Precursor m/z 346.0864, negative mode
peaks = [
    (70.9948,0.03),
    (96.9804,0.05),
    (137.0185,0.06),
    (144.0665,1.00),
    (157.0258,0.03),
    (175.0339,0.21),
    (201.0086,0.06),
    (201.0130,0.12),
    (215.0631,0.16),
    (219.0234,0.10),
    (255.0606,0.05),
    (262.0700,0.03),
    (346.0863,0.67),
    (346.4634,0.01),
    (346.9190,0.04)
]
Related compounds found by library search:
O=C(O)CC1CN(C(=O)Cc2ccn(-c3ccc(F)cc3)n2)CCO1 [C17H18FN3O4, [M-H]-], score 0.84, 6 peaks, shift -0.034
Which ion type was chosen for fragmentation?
[M-H]-
Write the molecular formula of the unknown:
C16H17N3O4S
Precursor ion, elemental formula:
C16H16N3O4S-
Major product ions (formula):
201.0130 C10H5N2OS-; 175.0339 C9H7N2S-; 144.0665 C6H10NO3-
What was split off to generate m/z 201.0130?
C6H11NO3
Which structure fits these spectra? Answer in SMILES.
O=C(O)CC1CN(C(=O)Cc2csc(-c3cccnc3)n2)CCO1
Instrument:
Bruker timsTOF Pro 2
Which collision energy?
stepped 20/40/60 eV
Collision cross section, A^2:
191.2
